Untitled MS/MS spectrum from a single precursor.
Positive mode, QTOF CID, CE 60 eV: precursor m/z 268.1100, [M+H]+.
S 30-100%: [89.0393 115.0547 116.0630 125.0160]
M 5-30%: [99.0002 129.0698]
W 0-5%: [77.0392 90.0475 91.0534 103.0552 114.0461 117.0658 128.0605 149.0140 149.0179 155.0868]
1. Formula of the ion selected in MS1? C14H19ClNO2+
2. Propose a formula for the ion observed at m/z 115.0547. C9H7+
3. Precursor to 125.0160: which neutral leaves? C7H13NO2
4. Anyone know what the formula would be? C14H18ClNO2
5. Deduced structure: C1CCCN(CC(=O)O)C(c2ccc(Cl)cc2)C1
